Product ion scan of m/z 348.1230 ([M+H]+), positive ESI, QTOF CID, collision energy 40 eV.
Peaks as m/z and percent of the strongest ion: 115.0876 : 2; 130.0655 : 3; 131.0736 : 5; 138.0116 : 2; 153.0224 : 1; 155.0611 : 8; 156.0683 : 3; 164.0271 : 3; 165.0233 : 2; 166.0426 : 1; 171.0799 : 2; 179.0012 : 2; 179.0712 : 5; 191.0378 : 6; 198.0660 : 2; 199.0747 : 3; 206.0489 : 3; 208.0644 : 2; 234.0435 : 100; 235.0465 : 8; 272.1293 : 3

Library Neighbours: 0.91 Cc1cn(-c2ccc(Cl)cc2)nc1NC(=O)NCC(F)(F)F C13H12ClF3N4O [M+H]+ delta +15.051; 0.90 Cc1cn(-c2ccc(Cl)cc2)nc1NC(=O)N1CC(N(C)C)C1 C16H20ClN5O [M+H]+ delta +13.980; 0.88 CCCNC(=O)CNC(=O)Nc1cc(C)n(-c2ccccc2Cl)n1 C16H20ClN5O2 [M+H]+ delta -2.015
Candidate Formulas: C16H18ClN5O2 (+2.4 ppm), C11H26NO7PS (-3.0 ppm), C22H13N5 (-4.0 ppm), C19H16F3NO2 (+6.9 ppm), C17H21N3OS2 (+9.0 ppm); 77 CHNOPSFCl formulas within 10 ppm
Formula: C16H18ClN5O2
Smiles: c1cccc(Cl)c1-n1cc(C)c(NC(=O)NCC(=O)NCC=C)n1
